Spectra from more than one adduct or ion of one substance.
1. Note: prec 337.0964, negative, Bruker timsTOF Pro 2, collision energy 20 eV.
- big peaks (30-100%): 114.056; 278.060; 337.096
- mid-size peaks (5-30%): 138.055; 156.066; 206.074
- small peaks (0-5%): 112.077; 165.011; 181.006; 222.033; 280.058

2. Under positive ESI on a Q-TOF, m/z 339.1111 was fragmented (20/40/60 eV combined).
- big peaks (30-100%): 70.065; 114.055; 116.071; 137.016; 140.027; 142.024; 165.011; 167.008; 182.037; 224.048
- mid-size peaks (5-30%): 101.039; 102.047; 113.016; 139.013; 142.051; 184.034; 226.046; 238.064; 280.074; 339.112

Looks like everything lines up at 338.1037 from 337.0964 as [M-H]-, 338.1038 from 339.1111 as [M+H]+ neutral.
Formula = C16H19ClN2O4
Fragments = from the [M+H]+ precursor, 165.011 C9H6ClO+, 140.027 C7H7ClN+, 116.071 C5H10NO2+, 114.055 C5H8NO2+, 70.065 C4H8N+
Smiles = CC(=O)NC(CC(=O)N1CCCC1C(=O)O)c1ccc(Cl)cc1
